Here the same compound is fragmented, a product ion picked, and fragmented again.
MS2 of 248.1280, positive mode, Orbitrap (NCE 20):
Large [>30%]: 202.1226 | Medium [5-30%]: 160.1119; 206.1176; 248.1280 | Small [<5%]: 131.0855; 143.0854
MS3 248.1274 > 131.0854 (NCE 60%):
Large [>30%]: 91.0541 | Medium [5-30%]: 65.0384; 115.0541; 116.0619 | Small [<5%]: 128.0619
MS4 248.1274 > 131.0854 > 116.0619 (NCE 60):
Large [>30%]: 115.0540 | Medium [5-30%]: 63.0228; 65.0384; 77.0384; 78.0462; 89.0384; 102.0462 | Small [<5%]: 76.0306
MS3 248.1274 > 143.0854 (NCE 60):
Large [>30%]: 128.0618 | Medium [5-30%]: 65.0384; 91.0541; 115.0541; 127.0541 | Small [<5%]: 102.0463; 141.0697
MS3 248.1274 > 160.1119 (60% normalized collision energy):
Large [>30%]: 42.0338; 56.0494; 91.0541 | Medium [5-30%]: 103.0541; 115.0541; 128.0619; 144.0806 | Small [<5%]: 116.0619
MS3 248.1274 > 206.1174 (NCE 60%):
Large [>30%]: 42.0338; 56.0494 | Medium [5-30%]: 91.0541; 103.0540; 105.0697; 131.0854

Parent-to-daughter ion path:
C14H18NO3+ -(C4H7NO3)-> C10H11+ -(CH3)-> C9H8+
C14H18NO3+ -(C3H7NO3)-> C11H11+
C14H18NO3+ -(C3H4O3)-> C11H14N+
C14H18NO3+ -(C2H2O)-> C12H16NO2+
Adduct	[M+H]+
Formula	C14H17NO3
Smiles	CC(=O)N1CCC(C(=O)O)(c2ccccc2)CC1
